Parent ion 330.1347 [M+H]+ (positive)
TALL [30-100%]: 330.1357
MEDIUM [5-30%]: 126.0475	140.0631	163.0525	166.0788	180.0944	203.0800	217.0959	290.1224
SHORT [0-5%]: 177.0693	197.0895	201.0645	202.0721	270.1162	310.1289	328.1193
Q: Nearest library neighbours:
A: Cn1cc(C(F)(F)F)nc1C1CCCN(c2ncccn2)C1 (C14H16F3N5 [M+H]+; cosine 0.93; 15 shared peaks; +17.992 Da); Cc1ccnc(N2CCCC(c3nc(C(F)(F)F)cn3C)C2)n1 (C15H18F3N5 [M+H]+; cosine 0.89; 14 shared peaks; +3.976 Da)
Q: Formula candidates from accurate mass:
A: C11H17ClFN9 (-1.6 ppm), C9H21F2N7S2 (+1.9 ppm), C14H15F4N5 (+3.2 ppm), C19H20FNOS (+7.5 ppm), C15H21ClFN3O2 (-9.8 ppm); 43 CHNOPSFCl formulas within 10 ppm
Q: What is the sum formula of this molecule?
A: C14H15F4N5
Q: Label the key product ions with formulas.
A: 310.1289 C14H15F3N5+; 290.1224 C14H14F2N5+; 217.0959 C10H12F3N2+; 203.0800 C9H10F3N2+; 180.0944 C9H11FN3+; 166.0788 C8H9FN3+; 140.0631 C6H7FN3+; 126.0475 C5H5FN3+
Q: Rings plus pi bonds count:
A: 8
Q: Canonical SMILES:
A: Cn1cc(C(F)(F)F)nc1C1CCCN(c2ncc(F)cn2)C1
Q: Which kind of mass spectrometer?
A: Bruker timsTOF Pro 2
Q: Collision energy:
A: stepped 20/40/60 eV
